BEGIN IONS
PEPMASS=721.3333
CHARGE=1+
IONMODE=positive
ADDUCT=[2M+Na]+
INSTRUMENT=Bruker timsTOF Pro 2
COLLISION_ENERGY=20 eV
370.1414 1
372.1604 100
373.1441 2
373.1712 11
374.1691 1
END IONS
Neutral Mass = 349.1714
Formula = C17H21F2N5O
Precursor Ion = C34H42F4N10NaO2+
